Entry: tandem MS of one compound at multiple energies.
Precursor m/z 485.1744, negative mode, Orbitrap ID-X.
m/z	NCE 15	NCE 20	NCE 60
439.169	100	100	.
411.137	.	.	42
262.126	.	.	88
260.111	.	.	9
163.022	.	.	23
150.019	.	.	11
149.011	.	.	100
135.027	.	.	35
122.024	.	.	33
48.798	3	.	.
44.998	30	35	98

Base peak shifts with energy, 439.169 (C24H27N2O4S-) first, then 149.011 (C7H3NO3-) at the top of the ramp.
Q: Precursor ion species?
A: [M+HCOO]-
Q: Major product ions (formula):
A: 439.169 C24H27N2O4S-, 411.137 C22H23N2O4S-, 262.126 C15H20NOS-, 163.022 C9H7OS-, 150.019 C7H4NO3-, 149.011 C7H3NO3-, 135.027 C8H7S-, 122.024 C6H4NO2-
Q: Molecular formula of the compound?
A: C24H28N2O4S
Q: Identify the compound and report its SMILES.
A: C(=O)(Nc1ccc2c(c1)OCCO2)C1CCc2sc(C(=O)N3CCC(C)CC3)cc2C1
